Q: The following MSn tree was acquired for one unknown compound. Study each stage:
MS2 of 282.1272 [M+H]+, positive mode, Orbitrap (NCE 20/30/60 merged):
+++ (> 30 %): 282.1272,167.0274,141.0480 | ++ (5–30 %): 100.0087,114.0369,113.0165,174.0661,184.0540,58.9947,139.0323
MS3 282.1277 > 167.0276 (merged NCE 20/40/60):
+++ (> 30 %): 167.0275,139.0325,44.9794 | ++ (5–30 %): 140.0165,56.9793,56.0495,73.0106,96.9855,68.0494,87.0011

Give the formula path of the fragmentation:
C13H20N3O2S+ -(C6H13NO)-> C7H7N2OS+
Molecular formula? C13H19N3O2S
Structure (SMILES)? CC(NC(=O)c1cnc(NC2CC2)s1)C1CCOC1
